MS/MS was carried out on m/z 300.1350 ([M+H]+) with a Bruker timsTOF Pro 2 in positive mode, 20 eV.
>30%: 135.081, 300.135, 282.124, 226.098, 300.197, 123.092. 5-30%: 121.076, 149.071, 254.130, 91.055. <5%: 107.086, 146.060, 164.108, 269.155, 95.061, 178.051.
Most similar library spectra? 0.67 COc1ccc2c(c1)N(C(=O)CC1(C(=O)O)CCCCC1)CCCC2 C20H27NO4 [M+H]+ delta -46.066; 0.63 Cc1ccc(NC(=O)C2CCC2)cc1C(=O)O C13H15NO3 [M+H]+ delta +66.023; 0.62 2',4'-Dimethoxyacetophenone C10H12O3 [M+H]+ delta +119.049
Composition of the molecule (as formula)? C16H17N3O3
From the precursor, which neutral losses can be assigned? H2O (water) to 282.124, CH2O2 (formic acid (or H2O + CO)) to 254.130
functional_groups: carboxylic acid; amide; benzene ring; pyrazole
Molecular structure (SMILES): Cc1ccc(NC(=O)c2c(C3CC3)cnn2C)cc1C(=O)O
